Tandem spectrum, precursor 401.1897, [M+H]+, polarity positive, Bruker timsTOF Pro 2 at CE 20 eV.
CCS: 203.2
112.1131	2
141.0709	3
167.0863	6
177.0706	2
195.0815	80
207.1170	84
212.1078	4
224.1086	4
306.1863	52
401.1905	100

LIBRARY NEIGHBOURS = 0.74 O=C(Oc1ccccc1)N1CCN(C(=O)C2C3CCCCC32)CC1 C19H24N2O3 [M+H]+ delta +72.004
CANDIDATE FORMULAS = C22H28N2O3S (+0.9 ppm), C17H29ClN6OS (+3.0 ppm), C20H27F3N2OS (+7.0 ppm), C17H26ClFN6O2 (+8.6 ppm); 106 CHNOPSFCl formulas within 10 ppm
FORMULA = C22H28N2O3S
NAME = N-[(2-methanesulfonamidocyclohexyl)methyl]-2-(naphthalen-2-yl)cyclopropane-1-carboxamide
SMILES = C1CCCC(NS(C)(=O)=O)C1CNC(=O)C1CC1c1ccc2ccccc2c1
